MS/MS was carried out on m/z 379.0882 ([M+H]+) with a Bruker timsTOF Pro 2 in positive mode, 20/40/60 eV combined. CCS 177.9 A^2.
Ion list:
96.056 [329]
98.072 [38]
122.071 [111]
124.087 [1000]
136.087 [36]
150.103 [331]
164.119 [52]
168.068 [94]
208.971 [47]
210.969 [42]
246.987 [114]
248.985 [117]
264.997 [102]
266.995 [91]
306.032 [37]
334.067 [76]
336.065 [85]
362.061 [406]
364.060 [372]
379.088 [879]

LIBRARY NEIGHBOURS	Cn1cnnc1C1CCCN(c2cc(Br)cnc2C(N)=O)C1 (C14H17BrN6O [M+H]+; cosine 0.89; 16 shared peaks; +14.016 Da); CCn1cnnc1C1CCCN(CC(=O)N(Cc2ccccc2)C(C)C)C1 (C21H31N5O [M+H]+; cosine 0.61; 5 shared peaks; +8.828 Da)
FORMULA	C15H19BrN6O
PRECURSOR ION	C15H20BrN6O+
FRAGMENTS	362.061 C15H17BrN5O+, 246.987 C11H8BrN2+, 150.103 C8H12N3+, 124.087 C6H10N3+, 96.056 C4H6N3+
SMILES	CCn1cnnc1C1CCCN(c2cc(Br)cnc2C(N)=O)C1
